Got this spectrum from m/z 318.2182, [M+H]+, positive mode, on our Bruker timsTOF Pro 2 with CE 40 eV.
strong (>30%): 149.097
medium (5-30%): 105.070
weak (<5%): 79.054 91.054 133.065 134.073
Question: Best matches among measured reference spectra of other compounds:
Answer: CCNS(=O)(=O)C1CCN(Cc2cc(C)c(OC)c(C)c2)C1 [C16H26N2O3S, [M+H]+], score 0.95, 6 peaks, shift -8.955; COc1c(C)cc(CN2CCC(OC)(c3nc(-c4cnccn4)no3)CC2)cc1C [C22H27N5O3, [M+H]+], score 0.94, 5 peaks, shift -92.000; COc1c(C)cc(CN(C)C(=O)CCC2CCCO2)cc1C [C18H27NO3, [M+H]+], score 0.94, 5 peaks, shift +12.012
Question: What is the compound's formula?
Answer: C18H27N3O2
Question: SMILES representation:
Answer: COc1c(C)cc(CN2CCCC(N3CCNC3=O)C2)cc1C
